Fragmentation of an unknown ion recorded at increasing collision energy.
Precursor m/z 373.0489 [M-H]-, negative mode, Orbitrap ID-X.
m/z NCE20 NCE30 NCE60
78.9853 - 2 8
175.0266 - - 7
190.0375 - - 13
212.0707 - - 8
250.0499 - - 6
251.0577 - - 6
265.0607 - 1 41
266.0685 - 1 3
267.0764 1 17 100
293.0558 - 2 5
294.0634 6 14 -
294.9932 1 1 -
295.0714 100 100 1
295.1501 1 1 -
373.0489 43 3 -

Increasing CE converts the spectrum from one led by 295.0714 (C16H11N2O4-) to one led by 267.0764 (C15H11N2O3-).
Which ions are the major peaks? 295.0714 C16H11N2O4-, 294.0634 C16H10N2O4-, 267.0764 C15H11N2O3-, 265.0607 C15H9N2O3-. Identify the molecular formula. C17H14N2O6S. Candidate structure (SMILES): CS(=O)(=O)Nc1cc2occ(NC=O)c(=O)c2cc1Oc1ccccc1. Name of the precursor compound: Iguratimod.
